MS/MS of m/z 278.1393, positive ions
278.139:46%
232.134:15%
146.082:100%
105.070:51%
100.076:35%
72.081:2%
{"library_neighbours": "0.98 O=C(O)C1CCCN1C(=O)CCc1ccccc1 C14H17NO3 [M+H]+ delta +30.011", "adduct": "[M+H]+", "formula": "C15H19NO4", "diagnostic_ions": "100.076 = methylene-morpholinium", "smiles": "Cc1ccccc1CC(=O)N1CC(C)OC(C(=O)O)C1", "instrument": "Bruker timsTOF Pro 2", "collision_energy": "20 eV", "ccs": "160.7"}
